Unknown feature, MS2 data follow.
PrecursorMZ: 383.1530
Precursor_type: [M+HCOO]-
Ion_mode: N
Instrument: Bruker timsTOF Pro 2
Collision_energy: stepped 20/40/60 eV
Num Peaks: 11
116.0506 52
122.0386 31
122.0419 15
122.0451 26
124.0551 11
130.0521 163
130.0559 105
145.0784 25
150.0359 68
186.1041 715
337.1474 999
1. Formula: C19H19FN4O
2. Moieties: urea; benzene ring; pyrazole; aryl fluoride
3. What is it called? 3-(3,5-dimethyl-1-phenyl-1H-pyrazol-4-yl)-1-[(4-fluorophenyl)methyl]urea
4. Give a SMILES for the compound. Cc1nn(-c2ccccc2)c(C)c1NC(=O)NCc1ccc(F)cc1
